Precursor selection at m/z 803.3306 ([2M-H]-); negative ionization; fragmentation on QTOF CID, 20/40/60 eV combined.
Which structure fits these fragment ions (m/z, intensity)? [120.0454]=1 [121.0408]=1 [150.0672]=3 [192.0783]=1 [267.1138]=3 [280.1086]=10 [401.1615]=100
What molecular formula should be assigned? C23H22N4O3. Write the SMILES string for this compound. C(C(=O)N1CCc2nc[nH]c(=O)c2C1)C(NC(=O)c1ccccc1)c1ccccc1.
